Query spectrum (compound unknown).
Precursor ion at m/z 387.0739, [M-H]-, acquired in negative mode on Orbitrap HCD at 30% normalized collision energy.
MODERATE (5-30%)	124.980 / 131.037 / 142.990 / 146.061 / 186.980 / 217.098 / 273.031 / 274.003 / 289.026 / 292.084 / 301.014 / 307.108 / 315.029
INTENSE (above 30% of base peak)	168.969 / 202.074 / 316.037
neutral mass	388.0826
formula	C19H17ClN2O5
smiles	CCNC(=O)c1noc(-c2cc(Cl)c(O)cc2O)c1-c1ccc(OC)cc1
